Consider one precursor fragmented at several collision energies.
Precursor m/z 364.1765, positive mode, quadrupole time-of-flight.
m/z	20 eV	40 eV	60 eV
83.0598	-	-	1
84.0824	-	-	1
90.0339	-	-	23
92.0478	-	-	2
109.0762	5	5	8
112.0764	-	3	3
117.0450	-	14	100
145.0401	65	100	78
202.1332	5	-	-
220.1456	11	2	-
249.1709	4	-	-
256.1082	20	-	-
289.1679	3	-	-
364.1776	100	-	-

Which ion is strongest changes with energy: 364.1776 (C20H22N5O2+) at the low end, 117.0450 (C7H5N2+) at the high end.
Adduct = [M+H]+
Fragments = 256.1082 C14H14N3O2+; 220.1456 C12H18N3O+; 145.0401 C8H5N2O+; 117.0450 C7H5N2+; 90.0339 C6H4N+
Formula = C20H21N5O2
Name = 1-(1H-1,3-benzodiazole-5-carbonyl)-N-(5-methylpyridin-2-yl)piperidine-4-carboxamide
Smiles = Cc1ccc(NC(=O)C2CCN(C(=O)c3ccc4[nH]cnc4c3)CC2)nc1
